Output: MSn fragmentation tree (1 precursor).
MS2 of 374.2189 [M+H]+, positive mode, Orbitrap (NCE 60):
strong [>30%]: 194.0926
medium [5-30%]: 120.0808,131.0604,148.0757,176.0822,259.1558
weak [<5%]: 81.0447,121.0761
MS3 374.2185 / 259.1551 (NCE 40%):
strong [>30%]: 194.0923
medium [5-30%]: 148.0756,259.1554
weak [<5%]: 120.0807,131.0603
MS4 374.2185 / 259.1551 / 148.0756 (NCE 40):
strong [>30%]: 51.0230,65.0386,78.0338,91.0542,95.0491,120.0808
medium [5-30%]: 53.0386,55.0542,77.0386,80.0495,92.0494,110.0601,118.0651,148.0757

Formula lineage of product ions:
C19H28N5O3+, minus C5H9NO2 gives C14H19N4O+, minus C5H9N3 gives C9H10NO+
1. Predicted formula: C19H27N5O3
2. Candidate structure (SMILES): O=C(C1CCCCN1C(=O)c1ccc(N2CCCC2)nn1)N1CCOCC1
